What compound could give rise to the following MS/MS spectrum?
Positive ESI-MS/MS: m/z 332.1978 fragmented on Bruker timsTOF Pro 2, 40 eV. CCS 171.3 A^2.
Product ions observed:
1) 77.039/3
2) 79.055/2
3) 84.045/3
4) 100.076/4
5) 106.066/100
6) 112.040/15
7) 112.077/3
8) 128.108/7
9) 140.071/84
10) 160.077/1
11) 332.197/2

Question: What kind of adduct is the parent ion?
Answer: [M+H]+
Question: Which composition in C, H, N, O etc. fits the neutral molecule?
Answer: C18H25N3O3
Question: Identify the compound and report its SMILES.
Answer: O=C(NCCCN1CCOCC1)C1CC(=O)N(c2ccccc2)C1
